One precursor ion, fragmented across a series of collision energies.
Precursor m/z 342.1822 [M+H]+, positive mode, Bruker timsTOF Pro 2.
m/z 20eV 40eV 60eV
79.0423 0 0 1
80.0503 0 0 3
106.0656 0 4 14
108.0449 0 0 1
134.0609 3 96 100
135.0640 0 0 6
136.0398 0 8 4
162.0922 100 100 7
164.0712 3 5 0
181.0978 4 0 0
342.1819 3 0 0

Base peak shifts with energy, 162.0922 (C10H12NO+) first, then 134.0609 (C8H8NO+) at the top of the ramp.
Question: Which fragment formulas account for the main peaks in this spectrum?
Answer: 162.0922 C10H12NO+; 134.0609 C8H8NO+; 106.0656 C7H8N+
Question: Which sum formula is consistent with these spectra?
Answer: C19H23N3O3
Question: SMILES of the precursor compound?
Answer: CCOc1nc(C)ccc1C(=O)NC1CCCOC1c1ccncc1
Question: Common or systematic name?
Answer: 2-ethoxy-6-methyl-N-[(2R,3S)-2-(pyridin-4-yl)oxan-3-yl]pyridine-3-carboxamide
